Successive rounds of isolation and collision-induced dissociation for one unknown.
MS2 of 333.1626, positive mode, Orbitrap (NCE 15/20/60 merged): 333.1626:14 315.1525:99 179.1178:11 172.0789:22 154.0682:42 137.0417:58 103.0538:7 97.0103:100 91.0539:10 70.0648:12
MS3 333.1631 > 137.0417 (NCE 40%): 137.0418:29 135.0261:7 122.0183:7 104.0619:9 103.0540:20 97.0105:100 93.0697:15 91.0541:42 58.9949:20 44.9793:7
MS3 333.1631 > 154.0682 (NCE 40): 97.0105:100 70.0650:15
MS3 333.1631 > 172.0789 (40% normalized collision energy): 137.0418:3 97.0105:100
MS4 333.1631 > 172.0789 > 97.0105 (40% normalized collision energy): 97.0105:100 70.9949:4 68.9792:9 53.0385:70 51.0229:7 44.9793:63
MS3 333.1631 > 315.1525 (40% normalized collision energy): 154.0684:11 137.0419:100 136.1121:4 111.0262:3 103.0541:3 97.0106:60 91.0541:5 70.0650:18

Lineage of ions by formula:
C18H25N2O2S+ -(C10H16N2O2)-> C8H9S+
C18H25N2O2S+ -(C10H13NO2)-> C8H12NS+
C18H25N2O2S+ -(C10H11NO)-> C8H14NOS+ -(C3H9NO)-> C5H5S+
C18H25N2O2S+ -(H2O)-> C18H23N2OS+
adduct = [M+H]+
formula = C18H24N2O2S
name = 3-{2-hydroxy-2-[(thiophen-3-yl)methyl]propyl}-1-(3-phenylpropyl)urea
smiles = CC(O)(CNC(=O)NCCCc1ccccc1)Cc1ccsc1
